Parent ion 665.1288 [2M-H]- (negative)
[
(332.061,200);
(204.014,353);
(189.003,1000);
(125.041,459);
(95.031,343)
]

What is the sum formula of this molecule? C13H16FNO6S. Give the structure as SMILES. COc1ccc(F)cc1S(=O)(=O)NC(C(=O)O)C1CCOC1. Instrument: Bruker timsTOF Pro 2. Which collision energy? 60 eV. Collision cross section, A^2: 233.7.
